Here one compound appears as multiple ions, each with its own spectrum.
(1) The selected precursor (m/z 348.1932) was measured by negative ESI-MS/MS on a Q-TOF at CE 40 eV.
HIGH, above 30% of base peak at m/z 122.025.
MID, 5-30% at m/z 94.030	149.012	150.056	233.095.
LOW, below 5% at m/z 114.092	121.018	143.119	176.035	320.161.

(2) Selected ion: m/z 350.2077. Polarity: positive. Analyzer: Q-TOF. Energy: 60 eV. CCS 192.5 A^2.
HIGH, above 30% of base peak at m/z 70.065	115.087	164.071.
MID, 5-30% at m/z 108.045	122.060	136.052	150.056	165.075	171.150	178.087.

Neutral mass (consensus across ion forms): 349.2005 from 348.1932 as [M-H]-; 349.2004 from 350.2077 as [M+H]+
FORMULA: C18H27N3O4
FRAGMENTS: from the [M-H]- precursor, 233.095 C12H13N2O3-; 150.056 C8H8NO2-; 149.012 C7H3NO3-; 122.025 C6H4NO2-; 94.030 C5H4NO-
SMILES: CC(C(=O)Nc1ccc2c(c1)OCCO2)N(C)CC(=O)NC(C)(C)C
